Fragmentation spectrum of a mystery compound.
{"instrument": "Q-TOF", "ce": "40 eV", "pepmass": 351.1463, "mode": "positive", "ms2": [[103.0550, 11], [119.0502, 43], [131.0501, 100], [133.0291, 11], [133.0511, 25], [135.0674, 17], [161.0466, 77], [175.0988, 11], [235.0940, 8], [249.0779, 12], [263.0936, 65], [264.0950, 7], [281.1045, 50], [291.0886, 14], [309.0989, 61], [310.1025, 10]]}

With [M+H]+ as the ion type, we get M = 351.1463 - 1.0073 = 350.1390.
Within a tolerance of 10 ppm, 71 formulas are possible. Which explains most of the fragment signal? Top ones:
C12H18N10OS +1.3 ppm, 84%
C17H23N2O4P -1.5 ppm, 95%
C18H23ClN2O3 -2.0 ppm, 92%
C19H18N4O3 +3.2 ppm, 97%
C19H26O2S2 +4.6 ppm, 85%
Record: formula C19H18N4O3; mass accuracy +3.2 ppm; RDBE 13; chosen by fragment support.
Which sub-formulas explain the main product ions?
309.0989 C16H13N4O3+, loss of propene (C3H6)
281.1045 C15H13N4O2+, loss of C4H6O
263.0936 C15H11N4O+, loss of C4H8O2
161.0466 C7H5N4O+, loss of C12H14O2
131.0501 C9H7O+, loss of C10H12N4O2
ID: CC(C)n1ncc2cc(NC(=O)C3Cc4ccccc4C(=O)O3)cnc21  FORMULA: C19H18N4O3
